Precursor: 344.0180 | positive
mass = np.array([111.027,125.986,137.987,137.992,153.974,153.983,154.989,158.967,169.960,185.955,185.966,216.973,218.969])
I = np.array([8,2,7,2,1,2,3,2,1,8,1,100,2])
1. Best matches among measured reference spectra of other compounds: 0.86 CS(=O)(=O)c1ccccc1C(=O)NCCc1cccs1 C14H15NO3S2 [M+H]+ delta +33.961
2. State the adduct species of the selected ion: [M+H]+
3. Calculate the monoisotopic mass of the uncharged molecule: 343.0104
4. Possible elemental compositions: C14H14ClNO3S2 (+1.1 ppm), C8H9F3N5O3PS (-2.5 ppm), C12H10FN3O4S2 (+3.1 ppm); 113 CHNOPSFCl formulas within 10 ppm
5. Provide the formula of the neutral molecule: C14H14ClNO3S2
6. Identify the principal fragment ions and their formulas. 216.973 C8H6ClO3S+, 185.955 C7H3ClO2S+, 111.027 C6H7S+
7. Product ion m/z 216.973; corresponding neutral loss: C6H9NS
8. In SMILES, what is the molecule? CS(=O)(=O)c1cccc(Cl)c1C(=O)NCCc1cccs1
9. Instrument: Bruker timsTOF Pro 2
10. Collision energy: 40 eV
11. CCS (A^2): 168.4
